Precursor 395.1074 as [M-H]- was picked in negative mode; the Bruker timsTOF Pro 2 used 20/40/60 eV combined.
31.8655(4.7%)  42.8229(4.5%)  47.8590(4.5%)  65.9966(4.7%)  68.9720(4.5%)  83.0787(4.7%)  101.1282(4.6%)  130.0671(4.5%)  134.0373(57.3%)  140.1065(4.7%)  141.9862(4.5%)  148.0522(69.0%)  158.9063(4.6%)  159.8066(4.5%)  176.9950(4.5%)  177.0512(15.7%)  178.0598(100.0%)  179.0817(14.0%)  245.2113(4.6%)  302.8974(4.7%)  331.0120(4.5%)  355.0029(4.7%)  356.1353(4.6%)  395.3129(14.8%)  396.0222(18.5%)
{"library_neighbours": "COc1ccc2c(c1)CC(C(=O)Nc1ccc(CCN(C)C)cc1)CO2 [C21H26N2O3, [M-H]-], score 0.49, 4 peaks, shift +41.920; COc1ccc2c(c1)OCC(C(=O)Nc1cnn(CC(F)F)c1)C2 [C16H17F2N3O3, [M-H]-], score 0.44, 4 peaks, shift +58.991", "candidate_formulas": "C15H25ClF4O3S (-0.6 ppm), C21H20N2O4S (+0.8 ppm), C14H26ClN4O3PS (-1.3 ppm), C10H21F4N6O2PS (+6.6 ppm); 180 CHNOPSFCl formulas within 10 ppm", "formula": "C21H20N2O4S", "fragments": "148.0522 C9H8O2-, 134.0373 C8H6O2-, 130.0671 C9H8N-, 65.9966 C3NO-", "name": "6-methoxy-N-{3-[(1,3-thiazol-4-yl)methoxy]phenyl}-3,4-dihydro-2H-1-benzopyran-3-carboxamide", "smiles": "C1Oc2ccc(OC)cc2CC1C(=O)Nc1cccc(OCc2cscn2)c1"}
